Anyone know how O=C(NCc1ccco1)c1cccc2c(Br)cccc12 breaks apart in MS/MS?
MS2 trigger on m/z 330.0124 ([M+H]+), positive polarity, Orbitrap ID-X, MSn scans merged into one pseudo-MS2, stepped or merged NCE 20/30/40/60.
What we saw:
Faint [<5%]: 74.0150, 76.0307, 145.0647
Moderate [5-30%]: 53.0383 [C4H5+], 144.0568, 182.0600 [C12H8NO+], 222.9754
Intense [>30%]: 81.0331 [C5H5O+], 126.0463 [C10H6+], 204.9647 [C10H6Br+], 232.9598 [C11H6BrO+]
